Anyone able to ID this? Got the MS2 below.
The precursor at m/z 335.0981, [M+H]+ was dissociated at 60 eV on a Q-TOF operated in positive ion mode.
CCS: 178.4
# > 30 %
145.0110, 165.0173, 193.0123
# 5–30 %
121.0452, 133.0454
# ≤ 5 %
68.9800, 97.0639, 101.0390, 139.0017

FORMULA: C15H15FN4O2S
GROUPS: amide, alcohol, benzene ring, thiophene, aryl fluoride
NAME: 4-fluoro-N-[(1S)-2-hydroxy-1-(5-methyl-1H-1,2,4-triazol-3-yl)ethyl]-3-methyl-1-benzothiophene-2-carboxamide
SMILES: Cc1nc(C(CO)NC(=O)c2sc3cccc(F)c3c2C)n[nH]1
